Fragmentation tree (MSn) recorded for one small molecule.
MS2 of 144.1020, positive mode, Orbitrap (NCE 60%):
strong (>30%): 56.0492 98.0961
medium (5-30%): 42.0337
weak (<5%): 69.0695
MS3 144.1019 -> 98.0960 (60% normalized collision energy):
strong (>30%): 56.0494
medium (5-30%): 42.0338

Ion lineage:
C7H14NO2+ -(CH2O2)-> C6H12N+
Adduct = [M+H]+
Formula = C7H13NO2
Smiles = CC1CCNC(C(=O)O)C1
